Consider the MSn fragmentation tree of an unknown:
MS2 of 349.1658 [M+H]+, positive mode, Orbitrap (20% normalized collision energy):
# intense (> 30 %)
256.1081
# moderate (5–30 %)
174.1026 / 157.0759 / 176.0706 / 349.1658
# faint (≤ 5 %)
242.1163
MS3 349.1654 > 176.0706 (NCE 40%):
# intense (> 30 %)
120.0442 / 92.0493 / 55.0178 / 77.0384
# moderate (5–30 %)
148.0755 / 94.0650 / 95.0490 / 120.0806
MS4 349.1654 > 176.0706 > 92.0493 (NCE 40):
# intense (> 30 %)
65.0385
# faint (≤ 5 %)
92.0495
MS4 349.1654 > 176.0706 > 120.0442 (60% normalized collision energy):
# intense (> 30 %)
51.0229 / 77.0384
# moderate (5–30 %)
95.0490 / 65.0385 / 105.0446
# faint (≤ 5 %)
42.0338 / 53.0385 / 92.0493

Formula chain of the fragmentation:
C20H21N4O2+ -(C10H11N3)-> C10H10NO2+ -(C4H4O2)-> C6H6N+
C20H21N4O2+ -(C10H11N3)-> C10H10NO2+ -(C3H4O)-> C7H6NO+
FORMULA: C20H20N4O2
SMILES: c1cccc2c(C=NNC(=O)CCC(=O)Nc3ccccc3)c(C)[nH]c12
